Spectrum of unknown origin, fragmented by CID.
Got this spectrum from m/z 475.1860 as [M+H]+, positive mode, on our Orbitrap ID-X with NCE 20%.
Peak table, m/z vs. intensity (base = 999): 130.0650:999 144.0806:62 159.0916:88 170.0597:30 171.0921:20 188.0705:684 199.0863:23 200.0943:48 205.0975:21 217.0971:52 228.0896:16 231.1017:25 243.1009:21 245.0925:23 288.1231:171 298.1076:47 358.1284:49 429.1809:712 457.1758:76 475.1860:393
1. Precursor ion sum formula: C27H27N2O6+
2. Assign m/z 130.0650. C9H8N+
3. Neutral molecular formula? C27H26N2O6
4. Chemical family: Organic acids and derivatives > Carboxylic acids and derivatives
5. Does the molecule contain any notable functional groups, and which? carboxylic acid, amide, benzene ring, indole
6. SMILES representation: Cc1c(OCC(=O)NC(Cc2c[nH]c3ccccc23)C(=O)O)ccc2c3c(c(=O)oc12)CCCC3
7. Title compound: EiM07-17243
